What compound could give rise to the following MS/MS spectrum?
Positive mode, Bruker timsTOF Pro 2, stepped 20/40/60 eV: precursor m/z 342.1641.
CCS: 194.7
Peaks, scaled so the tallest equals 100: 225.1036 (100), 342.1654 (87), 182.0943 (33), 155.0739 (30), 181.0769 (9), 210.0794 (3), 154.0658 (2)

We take [M+H]+, so the intact neutral weighs 342.1641 - 1.0073 = 341.1568 Da.
Formula: C19H23N3OS, +1.9 ppm, RDBE 10 (one of 43 candidates at 10 ppm).
Assign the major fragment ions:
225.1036 C14H13N2O+, loss of C5H11NS
210.0794 C13H10N2O+, loss of C6H14NS
181.0769 C12H9N2+, loss of C7H15NOS
155.0739 C11H9N+, loss of C8H15N2OS
Proposed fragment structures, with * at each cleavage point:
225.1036 *C(=O)NC(C)c1ccc(-c2ccncc2)cc1
210.0794 *C(=O)NC(*)c1ccc(-c2ccncc2)cc1
181.0769 *NC(*)c1ccc(-c2ccncc2)cc1
155.0739 *c1ccc(-c2ccncc2)cc1
Confirmed: CC(NC(=O)N1CCCSCC1)c1ccc(-c2ccncc2)cc1 (C19H23N3OS).
